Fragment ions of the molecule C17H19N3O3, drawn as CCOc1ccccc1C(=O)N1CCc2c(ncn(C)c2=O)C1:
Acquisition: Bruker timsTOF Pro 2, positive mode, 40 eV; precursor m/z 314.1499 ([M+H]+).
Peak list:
#Mass;RelativeIntensity %;Annotation
65.039;2;C5H5+
77.039;8;C6H5+
91.055;10;C7H7+
93.034;11;C6H5O+
93.070;16;C7H9+
103.055;16;C8H7+
107.050;2;C7H7O+
121.029;100;C7H5O2+
121.065;91;C8H9O+
131.050;27;C9H7O+
137.071;8;C7H9N2O+
149.060;24;C9H9O2+
166.098;13;C8H12N3O+
CCS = 172.8
